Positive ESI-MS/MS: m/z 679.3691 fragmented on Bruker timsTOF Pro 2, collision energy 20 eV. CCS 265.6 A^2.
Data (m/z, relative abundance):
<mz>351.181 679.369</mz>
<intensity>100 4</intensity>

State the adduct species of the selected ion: [2M+Na]+. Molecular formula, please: C18H24N4O2.
